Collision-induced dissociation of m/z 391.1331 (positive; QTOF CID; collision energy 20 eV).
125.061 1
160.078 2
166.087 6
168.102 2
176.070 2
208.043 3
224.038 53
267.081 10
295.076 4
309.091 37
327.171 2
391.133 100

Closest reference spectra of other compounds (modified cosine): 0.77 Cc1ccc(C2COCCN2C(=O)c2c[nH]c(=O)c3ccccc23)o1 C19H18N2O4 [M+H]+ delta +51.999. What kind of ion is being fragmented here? [M+H]+. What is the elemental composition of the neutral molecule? C19H22N2O5S. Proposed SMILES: N1C(=O)CCCc2cc(S(=O)(=O)N3CCOCC3c3ccc(C)o3)ccc21. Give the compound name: 7-{[3-(5-methylfuran-2-yl)morpholin-4-yl]sulfonyl}-2,3,4,5-tetrahydro-1H-1-benzazepin-2-one.
